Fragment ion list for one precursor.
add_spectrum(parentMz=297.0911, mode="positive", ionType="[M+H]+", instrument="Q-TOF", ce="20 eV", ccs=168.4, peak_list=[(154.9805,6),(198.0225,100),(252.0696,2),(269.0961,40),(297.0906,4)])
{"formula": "C13H16N2O4S", "smiles": "CC(C)C1C(=O)NCCN1C(=O)c1ccc(C(=O)O)s1"}
